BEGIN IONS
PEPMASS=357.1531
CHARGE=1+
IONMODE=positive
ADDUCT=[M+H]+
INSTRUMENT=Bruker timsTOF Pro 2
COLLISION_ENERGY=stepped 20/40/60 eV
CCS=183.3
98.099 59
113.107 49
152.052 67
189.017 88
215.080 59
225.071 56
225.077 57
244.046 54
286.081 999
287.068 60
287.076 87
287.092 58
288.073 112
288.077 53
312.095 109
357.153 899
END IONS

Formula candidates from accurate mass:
C11H22F6N4S (-3.1 ppm), C19H21FN4S (-3.6 ppm), C16H31Cl2O2P (+5.5 ppm), C11H20N10O2S (-9.3 ppm); 72 CHNOPSFCl formulas within 10 ppm
What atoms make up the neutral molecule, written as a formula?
C19H21FN4S
Interpreted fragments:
312.095 C17H15FN3S+; 286.081 C15H13FN3S+; 244.046 C13H9FN2S+; 113.107 C6H13N2+
What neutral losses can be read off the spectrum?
C2H7N (dimethylamine or ethylamine) to 312.095
Please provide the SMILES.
CCN1CCN(c2ncnc3sc(C)c(-c4ccc(F)cc4)c23)CC1
Compound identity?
1-ethyl-4-[5-(4-fluorophenyl)-6-methylthieno[2,3-d]pyrimidin-4-yl]piperazine
